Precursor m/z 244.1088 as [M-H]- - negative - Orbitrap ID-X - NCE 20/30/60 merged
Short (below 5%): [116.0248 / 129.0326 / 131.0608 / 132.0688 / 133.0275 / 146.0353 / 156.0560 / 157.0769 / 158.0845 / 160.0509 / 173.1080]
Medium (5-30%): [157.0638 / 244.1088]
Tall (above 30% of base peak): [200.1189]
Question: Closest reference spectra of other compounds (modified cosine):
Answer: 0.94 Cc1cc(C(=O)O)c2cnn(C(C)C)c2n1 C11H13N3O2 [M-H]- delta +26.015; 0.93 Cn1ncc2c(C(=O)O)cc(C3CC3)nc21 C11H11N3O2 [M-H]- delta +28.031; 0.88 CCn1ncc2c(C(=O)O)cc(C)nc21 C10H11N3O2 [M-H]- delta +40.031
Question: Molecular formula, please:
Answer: C13H15N3O2
Question: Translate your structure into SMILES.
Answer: CC(C)n1ncc2c(C(=O)O)cc(C3CC3)nc21
